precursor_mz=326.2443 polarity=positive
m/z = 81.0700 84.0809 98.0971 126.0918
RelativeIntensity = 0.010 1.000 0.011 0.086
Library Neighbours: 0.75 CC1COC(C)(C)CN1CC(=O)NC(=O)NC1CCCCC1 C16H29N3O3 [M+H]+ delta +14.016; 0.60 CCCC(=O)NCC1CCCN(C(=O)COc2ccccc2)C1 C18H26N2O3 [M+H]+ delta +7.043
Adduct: [M+H]+
Neutral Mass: 325.2365
Formula: C17H31N3O3
Smiles: CC(=O)N1CCCCC1CC(=O)N1CCN(CC(C)(C)O)CC1
Name: 2-(1-acetylpiperidin-2-yl)-1-[4-(2-hydroxy-2-methylpropyl)piperazin-1-yl]ethan-1-one
Instrument: Bruker timsTOF Pro 2
Collision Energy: 60 eV
Ccs: 173.3
